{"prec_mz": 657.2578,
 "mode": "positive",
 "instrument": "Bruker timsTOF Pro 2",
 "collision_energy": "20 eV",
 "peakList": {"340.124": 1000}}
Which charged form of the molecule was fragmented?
[2M+Na]+
Molecular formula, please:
C17H17F2N3O
